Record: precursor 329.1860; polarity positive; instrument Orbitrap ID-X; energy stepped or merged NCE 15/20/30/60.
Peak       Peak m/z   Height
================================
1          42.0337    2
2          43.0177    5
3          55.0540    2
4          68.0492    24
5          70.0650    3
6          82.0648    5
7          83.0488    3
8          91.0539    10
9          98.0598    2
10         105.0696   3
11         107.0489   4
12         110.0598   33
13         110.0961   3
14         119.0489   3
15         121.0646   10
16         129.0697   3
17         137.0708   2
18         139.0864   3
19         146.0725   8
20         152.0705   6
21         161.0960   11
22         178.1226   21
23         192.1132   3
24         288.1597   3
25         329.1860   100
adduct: [M+H]+
formula: C19H24N2O3
diagnostic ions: 91.0539 = benzyl/tropylium
smiles: COc1ccc(C2CCN(C(=O)CCc3c(C)noc3C)C2)cc1
